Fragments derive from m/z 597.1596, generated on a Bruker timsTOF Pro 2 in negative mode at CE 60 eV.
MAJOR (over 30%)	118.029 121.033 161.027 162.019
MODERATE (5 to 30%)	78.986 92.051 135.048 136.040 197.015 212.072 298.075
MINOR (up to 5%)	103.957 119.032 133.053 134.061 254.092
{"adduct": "[2M-H]-", "formula": "C13H17NO5S", "precursor_ion": "C26H33N2O10S2-", "fragments": "162.019 C8H4NO3-; 161.027 C6H9O3S-; 118.029 C7H4NO-", "smiles": "CC(C)(C)S(=O)(=O)CC(=O)Nc1cccc(C(=O)O)c1", "name": "3-[2-(2-methylpropane-2-sulfonyl)acetamido]benzoic acid"}
